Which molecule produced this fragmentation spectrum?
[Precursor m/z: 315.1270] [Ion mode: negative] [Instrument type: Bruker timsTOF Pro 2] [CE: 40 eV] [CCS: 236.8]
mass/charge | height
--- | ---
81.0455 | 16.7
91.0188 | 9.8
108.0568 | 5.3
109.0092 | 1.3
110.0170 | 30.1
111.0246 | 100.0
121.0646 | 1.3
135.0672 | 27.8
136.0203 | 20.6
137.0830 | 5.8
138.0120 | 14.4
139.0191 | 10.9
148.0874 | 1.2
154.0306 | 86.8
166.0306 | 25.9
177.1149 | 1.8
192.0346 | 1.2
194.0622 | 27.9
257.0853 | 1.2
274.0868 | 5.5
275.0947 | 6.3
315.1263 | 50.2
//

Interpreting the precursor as [M-H]- gives M = 315.1270 + 1.0073, i.e. 316.1343 Da.
Accurate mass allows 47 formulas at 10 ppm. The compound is C16H17FN4O2 (+2.3 ppm, 10 rings plus double bonds).
Assigned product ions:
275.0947 C13H12FN4O2-, loss of C3H4
166.0306 C8H5FNO2-, loss of C8H11N3
154.0306 C7H5FNO2-, loss of C9H11N3
136.0203 C7H3FNO-, loss of C9H13N3O
135.0672 C6H7N4-, loss of C10H9FO2
111.0246 C6H4FO-, loss of C10H12N4O
91.0188 C6H3O-, loss of C10H13FN4O
Fragmentation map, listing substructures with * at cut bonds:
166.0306 *CNC(=O)c1ccc(F)cc1O
154.0306 *NC(=O)c1ccc(F)cc1O
136.0203 *NC(=O)c1ccc(F)cc1*
111.0246 *c1ccc(F)cc1O
Annotation: O=C(NCc1nnc(C2CC2)n1C1CC1)c1ccc(F)cc1O, C16H17FN4O2
